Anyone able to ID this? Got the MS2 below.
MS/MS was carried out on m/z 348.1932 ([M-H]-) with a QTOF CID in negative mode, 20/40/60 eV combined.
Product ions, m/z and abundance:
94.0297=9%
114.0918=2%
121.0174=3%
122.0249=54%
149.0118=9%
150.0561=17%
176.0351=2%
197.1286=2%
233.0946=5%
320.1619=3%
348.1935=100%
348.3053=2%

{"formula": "C18H27N3O4", "smiles": "CC(C(=O)Nc1ccc2c(c1)OCCO2)N(C)CC(=O)NC(C)(C)C", "name": "2-{[(tert-butylcarbamoyl)methyl](methyl)amino}-N-(2,3-dihydro-1,4-benzodioxin-6-yl)propanamide"}
